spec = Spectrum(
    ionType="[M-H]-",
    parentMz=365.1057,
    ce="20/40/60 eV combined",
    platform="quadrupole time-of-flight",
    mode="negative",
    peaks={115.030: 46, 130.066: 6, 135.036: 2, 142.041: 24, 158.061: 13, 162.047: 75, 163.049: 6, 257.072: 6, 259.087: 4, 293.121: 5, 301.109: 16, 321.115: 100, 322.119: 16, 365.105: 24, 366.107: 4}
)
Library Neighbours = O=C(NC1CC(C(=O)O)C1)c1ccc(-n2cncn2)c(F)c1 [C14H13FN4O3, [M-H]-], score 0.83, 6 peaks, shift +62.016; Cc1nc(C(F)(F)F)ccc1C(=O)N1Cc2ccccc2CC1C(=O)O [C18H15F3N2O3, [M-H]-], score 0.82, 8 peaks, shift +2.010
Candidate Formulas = C19H15FN4O3 (+0.4 ppm), C15H20F2O8 (+1.0 ppm), C19H24ClO3P (-6.0 ppm); 118 CHNOPSFCl formulas within 10 ppm
Formula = C19H15FN4O3
Smiles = O=C(O)C1Cc2ccccc2CN1C(=O)c1ccc(-n2cncn2)c(F)c1
